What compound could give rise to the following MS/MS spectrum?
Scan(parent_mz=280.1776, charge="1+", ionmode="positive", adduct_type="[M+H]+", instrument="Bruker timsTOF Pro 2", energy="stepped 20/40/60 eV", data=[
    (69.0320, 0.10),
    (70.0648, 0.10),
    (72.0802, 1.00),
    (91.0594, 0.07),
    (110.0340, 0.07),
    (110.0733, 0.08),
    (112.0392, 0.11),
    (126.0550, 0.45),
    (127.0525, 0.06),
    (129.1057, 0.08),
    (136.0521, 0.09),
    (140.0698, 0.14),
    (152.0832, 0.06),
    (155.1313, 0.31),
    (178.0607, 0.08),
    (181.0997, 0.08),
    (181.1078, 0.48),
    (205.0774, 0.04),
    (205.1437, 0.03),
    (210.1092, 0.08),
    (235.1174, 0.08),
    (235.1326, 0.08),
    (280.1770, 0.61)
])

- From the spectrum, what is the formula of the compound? C13H21N5O2
- Inferred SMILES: CNC(=O)C1(C(=O)Nc2ccn(CCN(C)C)n2)CC1
- Which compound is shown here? N1-{1-[2-(dimethylamino)ethyl]-1H-pyrazol-3-yl}-N'1-methylcyclopropane-1,1-dicarboxamide
